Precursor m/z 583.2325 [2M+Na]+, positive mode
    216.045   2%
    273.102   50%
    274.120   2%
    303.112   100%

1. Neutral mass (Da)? 280.1223
2. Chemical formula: C14H17FN2O3
3. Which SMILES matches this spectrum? O=C(NCCc1cc(F)cc2c1OCOC2)N1CCC1
4. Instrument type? Bruker timsTOF Pro 2
5. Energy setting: 20/40/60 eV combined
6. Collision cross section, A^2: 220.5
